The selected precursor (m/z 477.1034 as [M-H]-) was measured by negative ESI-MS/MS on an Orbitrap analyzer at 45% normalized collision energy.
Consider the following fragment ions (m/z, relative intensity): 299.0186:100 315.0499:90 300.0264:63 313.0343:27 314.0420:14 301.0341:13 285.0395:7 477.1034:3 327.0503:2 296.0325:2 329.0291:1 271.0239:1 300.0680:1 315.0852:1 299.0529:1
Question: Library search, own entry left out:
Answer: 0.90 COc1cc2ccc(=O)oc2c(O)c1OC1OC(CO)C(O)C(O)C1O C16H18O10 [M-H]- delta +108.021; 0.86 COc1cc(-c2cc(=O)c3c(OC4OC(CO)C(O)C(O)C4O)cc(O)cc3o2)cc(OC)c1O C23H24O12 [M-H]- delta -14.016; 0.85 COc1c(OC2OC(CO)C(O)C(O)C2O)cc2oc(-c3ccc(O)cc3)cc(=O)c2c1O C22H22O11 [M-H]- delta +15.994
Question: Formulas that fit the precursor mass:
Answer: C22H22O12 (-0.9 ppm), C18H27ClN4O5S2 (-1.0 ppm), C16H28Cl2N2O10 (-3.0 ppm), C20H12F6N8 (+3.7 ppm), C18H23F5O7S (+4.6 ppm); 221 CHNOPSFCl formulas within 5 ppm
Question: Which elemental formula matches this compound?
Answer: C22H22O12
Question: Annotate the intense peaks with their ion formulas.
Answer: 315.0499 C16H11O7-, 314.0420 C16H10O7-, 313.0343 C16H9O7-, 301.0341 C15H9O7-, 300.0264 C15H8O7-, 299.0186 C15H7O7-, 285.0395 C15H9O6-
Question: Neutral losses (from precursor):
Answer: C6H10O5 (an anhydrohexose) to 315.0499
Question: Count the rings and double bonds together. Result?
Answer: 12
Question: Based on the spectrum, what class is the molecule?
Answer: Phenylpropanoids and polyketides > Flavonoids
Question: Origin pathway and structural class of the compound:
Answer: Shikimates and Phenylpropanoids; Flavonoids; Flavones
Question: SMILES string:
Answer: COc1c(OC2OC(CO)C(O)C(O)C2O)cc2oc(-c3ccc(O)c(O)c3)cc(=O)c2c1O
Question: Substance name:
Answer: Nepitrin
